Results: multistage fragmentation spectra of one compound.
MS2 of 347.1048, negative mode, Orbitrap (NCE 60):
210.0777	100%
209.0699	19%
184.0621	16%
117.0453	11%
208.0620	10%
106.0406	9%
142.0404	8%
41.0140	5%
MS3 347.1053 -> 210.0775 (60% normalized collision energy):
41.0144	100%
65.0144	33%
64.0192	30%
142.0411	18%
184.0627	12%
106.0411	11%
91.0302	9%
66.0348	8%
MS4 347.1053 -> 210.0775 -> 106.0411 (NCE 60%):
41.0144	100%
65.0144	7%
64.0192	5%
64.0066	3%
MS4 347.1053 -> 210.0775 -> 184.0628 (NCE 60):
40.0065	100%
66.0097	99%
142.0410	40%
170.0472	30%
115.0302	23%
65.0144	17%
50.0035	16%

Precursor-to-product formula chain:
C18H12FN6O- -(C7H4FNO)-> C11H8N5- -(C2H2)-> C9H6N5-
ADDUCT: [M-H]-
FORMULA: C18H13FN6O
SMILES: Cc1c(C(=O)Nc2ccc(F)cc2)cnc2nc(-c3cccnc3)nn12
